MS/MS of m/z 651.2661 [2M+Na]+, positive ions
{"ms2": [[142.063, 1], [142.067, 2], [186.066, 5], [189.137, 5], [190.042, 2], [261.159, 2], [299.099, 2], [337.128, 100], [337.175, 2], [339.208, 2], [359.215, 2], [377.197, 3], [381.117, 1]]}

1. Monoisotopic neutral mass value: 314.1379
2. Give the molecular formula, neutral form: C16H18N4O3
3. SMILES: O=C(O)C1CCCN(C(=O)c2ccccc2Cn2cncn2)C1
4. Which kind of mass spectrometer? Bruker timsTOF Pro 2
5. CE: 60 eV
6. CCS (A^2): 243.2
